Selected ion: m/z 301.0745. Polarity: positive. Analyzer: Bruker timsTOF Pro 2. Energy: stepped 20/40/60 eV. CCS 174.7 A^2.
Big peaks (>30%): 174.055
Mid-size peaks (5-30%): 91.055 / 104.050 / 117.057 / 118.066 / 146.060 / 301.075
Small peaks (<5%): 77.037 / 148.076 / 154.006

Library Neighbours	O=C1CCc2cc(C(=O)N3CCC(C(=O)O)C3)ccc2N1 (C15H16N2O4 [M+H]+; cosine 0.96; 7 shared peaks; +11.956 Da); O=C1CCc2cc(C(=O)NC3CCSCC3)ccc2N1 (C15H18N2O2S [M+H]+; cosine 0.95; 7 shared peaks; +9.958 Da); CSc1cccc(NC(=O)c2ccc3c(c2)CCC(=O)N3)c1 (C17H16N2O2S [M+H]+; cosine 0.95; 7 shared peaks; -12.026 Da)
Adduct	[M+H]+
Candidate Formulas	C7H15ClFN6O2P (+1.9 ppm), C16H13ClN2O2 (+2.2 ppm), C11H14Cl2N6 (+5.1 ppm), C22H8N2 (-5.1 ppm); 55 CHNOPSFCl formulas within 10 ppm
Formula	C16H13ClN2O2
Fragments	174.055 C10H8NO2+, 146.060 C9H8NO+, 118.066 C8H8N+, 117.057 C8H7N+, 91.055 C7H7+
Smiles	C(=O)(Nc1ccc(Cl)cc1)c1ccc2c(c1)CCC(=O)N2
